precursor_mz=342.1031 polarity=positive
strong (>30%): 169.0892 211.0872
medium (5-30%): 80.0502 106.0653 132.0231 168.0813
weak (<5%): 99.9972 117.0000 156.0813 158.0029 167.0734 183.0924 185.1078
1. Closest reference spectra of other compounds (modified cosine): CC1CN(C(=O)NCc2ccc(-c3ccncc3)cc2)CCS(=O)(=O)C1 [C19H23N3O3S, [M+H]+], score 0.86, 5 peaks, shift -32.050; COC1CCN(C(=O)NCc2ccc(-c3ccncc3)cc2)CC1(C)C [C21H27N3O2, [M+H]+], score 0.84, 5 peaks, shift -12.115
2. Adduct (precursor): [M+H]+
3. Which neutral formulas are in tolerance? C8H19F3N3O6P (-1.6 ppm), C11H18F2N3O5P (+1.8 ppm), C16H15N5O2S (+3.5 ppm), C10H15ClF3N7O (-6.0 ppm); 80 CHNOPSFCl formulas within 10 ppm
4. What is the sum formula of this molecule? C16H15N5O2S
5. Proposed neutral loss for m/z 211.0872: C3H5N3OS
6. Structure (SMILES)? COc1nnc(NC(=O)NC(c2ccccc2)c2ccncc2)s1
7. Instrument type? Bruker timsTOF Pro 2
8. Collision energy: 40 eV
9. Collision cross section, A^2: 187.8
